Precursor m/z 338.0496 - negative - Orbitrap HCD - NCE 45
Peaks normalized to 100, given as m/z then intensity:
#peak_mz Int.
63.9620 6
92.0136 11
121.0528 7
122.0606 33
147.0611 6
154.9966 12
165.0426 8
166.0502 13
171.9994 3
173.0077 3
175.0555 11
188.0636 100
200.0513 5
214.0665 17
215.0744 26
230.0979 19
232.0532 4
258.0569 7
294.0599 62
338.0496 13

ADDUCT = [M-H]-
FORMULA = C15H14FNO5S
SMILES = COc1cc(NS(=O)(=O)c2cc(F)ccc2C)ccc1C(=O)O
